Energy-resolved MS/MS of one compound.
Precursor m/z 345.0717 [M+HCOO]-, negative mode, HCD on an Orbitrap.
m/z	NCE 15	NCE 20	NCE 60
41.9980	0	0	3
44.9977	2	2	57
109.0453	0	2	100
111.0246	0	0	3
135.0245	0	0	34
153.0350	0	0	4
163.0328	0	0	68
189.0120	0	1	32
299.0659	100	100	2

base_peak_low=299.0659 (C16H12FN2OS-); base_peak_high=109.0453 (C7H6F-)
{"fragments": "299.0659 C16H12FN2OS-; 189.0120 C9H5N2OS-; 163.0328 C8H7N2S-; 109.0453 C7H6F-", "formula": "C16H13FN2OS", "smiles": "Cc1nc2ccc(NC(=O)Cc3ccc(F)cc3)cc2s1"}
